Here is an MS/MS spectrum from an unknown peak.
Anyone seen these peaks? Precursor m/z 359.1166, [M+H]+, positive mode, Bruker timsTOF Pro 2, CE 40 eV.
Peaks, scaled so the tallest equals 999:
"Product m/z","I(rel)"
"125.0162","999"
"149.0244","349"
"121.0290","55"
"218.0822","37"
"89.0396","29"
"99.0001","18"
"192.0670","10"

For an [M+H]+ ion, the uncharged species has mass 359.1166 - 1.0073 = 358.1093 Da.
Of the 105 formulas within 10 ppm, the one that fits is C19H19ClN2O3 (+2.5 ppm, RDBE 11).
So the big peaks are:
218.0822 C12H12NO3+, loss of C7H8ClN
149.0244 C8H5O3+, loss of C11H15ClN2
125.0162 C7H6Cl+, loss of C12H14N2O3; chlorobenzyl
121.0290 C7H5O2+, loss of C12H15ClN2O
Output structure O=C(c1ccc(C(=O)O)cc1)N1CCN(Cc2ccccc2Cl)CC1, formula C19H19ClN2O3.
